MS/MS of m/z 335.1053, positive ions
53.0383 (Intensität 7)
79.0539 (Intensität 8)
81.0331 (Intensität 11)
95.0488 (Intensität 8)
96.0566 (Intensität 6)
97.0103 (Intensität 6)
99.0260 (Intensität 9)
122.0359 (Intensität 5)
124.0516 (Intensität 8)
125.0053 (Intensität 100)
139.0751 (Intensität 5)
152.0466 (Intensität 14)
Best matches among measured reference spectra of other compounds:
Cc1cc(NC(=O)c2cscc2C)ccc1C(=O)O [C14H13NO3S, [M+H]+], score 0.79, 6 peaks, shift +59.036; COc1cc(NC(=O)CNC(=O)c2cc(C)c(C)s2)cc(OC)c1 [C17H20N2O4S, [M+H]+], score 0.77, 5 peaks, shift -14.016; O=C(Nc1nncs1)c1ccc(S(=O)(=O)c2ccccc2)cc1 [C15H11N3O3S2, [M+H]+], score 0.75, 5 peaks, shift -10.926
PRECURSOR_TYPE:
[M+H]+
Which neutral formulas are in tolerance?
C13H16F2N2O6 (+1.1 ppm), C16H18N2O4S (-2.1 ppm), C24H14O2 (-4.1 ppm), C11H21F3N2O2S2 (-4.9 ppm); 46 CHNOPSFCl formulas within 5 ppm
Chemical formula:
C16H18N2O4S
Proposed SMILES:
COc1c(OC)cc(C=NNC(=O)c2sccc2C)cc1OC
Instrument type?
Orbitrap ID-X
Collision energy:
NCE 60
